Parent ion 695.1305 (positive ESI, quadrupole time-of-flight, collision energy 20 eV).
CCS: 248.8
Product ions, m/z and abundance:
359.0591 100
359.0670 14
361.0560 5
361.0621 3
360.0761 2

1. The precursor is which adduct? [2M+Na]+
2. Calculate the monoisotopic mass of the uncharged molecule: 336.0715
3. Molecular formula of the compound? C14H16N4O2S2
4. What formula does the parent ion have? C28H32N8NaO4S4+
5. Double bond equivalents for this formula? 9
